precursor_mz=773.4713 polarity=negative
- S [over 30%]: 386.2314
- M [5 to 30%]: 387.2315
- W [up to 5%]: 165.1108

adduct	[2M-H]-
formula	C19H29N7O2
fragments	386.2314 C19H28N7O2-
rdbe	9
groups	amide; piperidine; pyrazole
smiles	CC1Cc2c(nn(C)c2C(=O)N2CCC(c3nc(N(C)C)n[nH]3)CC2)C(C)O1
instrument	Bruker timsTOF Pro 2
collision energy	40 eV
ccs	286.4
